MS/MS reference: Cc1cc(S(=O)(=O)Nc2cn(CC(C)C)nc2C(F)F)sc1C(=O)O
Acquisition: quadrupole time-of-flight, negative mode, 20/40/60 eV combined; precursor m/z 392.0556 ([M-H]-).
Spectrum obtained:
mz | I(rel)
--- | ---
392.0556 | 48
348.0657 | 100
328.0584 | 3
284.1042 | 15
276.0622 | 2
264.0977 | 3
244.0914 | 6
188.1010 | 5
186.0127 | 3
168.0944 | 11
160.9737 | 6
97.0113 | 4
80.9804 | 3
70.9959 | 8
